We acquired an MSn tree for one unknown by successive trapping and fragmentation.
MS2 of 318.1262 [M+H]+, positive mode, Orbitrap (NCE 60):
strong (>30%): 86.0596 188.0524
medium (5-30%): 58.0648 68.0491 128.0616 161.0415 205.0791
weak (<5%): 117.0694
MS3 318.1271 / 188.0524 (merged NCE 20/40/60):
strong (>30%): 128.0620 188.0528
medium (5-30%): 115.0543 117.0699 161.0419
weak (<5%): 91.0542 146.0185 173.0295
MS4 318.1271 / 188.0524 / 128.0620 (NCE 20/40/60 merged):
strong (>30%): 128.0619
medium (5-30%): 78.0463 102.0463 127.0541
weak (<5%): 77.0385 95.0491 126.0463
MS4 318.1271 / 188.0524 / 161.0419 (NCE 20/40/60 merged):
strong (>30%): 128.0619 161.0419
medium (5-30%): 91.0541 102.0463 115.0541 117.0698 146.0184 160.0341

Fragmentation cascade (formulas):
C16H20N3O2S+, minus C5H10N2O2 gives C11H10NS+, minus CHN gives C10H9S+
Which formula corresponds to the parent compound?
C16H19N3O2S
Canonical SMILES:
Cc1ncsc1-c1ccc(CNC(=O)C2CC(O)CN2)cc1
